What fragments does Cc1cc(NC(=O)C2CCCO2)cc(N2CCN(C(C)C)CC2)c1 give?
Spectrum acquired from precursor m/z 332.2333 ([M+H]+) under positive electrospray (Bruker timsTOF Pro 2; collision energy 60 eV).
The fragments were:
strong (>30%): 149.1077 [C9H13N2+] 219.1498 [C13H19N2O+] 247.1448 [C14H19N2O2+]
medium (5-30%): 71.0498 [C4H7O+] 107.0734 [C7H9N+] 117.0577 [C8H7N+] 132.0765 133.0768 [C8H9N2+] 134.0851 [C8H10N2+] 147.0924 [C9H11N2+] 159.0938 [C10H11N2+] 173.1082 [C11H13N2+] 175.0869 [C10H11N2O+] 175.1235 [C11H15N2+] 187.0869 [C11H11N2O+] 192.1503 [C11H18N3+]
Collision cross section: 186.1
